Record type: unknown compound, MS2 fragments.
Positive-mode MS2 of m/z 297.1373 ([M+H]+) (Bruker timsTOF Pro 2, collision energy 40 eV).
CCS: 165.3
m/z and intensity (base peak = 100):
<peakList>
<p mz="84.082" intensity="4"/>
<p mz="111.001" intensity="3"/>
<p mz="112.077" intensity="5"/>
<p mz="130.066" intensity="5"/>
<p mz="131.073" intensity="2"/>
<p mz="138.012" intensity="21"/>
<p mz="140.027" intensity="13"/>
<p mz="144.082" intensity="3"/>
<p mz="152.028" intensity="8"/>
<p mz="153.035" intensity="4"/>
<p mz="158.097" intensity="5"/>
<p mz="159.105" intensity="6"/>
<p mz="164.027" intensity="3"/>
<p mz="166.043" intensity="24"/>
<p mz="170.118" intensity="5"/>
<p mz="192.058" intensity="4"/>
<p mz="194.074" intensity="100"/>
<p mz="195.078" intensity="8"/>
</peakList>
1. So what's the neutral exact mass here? 296.1292
2. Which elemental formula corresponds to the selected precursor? C15H22ClN2O2+
3. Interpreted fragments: 194.074 C11H13ClN+; 170.118 C9H16NO2+; 166.043 C9H9ClN+; 159.105 C11H13N+; 152.028 C8H7ClN+; 140.027 C7H7ClN+; 138.012 C7H5ClN+; 130.066 C9H8N+
4. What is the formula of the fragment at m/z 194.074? C11H13ClN+
5. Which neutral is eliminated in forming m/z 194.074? C4H9NO2
6. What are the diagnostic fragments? 84.082 = tetrahydropyridinium (piperidine type)
7. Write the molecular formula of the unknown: C15H21ClN2O2
8. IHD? 6
9. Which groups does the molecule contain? amide; methoxy; aniline nitrogen; benzene ring; piperidine; aryl chloride
10. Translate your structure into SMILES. COC(C)C(=O)NC1CCCN(c2ccccc2Cl)C1
